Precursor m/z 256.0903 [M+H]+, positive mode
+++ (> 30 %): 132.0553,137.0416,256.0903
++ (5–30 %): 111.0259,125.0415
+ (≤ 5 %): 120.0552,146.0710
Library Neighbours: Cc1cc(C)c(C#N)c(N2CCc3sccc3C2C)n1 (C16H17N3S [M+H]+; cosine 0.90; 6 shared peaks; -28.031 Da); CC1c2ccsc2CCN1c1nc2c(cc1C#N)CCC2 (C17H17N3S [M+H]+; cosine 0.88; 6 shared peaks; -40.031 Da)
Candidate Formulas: C14H13N3S (0.0 ppm), C12H15FNO2P (+2.3 ppm), C10H16ClF2NO2 (-2.9 ppm); 9 CHNOPSFCl formulas within 5 ppm
Formula: C14H13N3S
Fragments: 137.0416 C8H9S+, 132.0553 C7H6N3+, 111.0259 C6H7S+
Smiles: CC1c2ccsc2CCN1c1ccc(C#N)cn1
Instrument: Orbitrap ID-X
Collision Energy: NCE 20%
